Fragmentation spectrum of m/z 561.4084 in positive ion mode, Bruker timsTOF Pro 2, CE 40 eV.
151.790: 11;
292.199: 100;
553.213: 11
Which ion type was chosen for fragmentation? [2M+Na]+. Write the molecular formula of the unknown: C14H27N3O2.
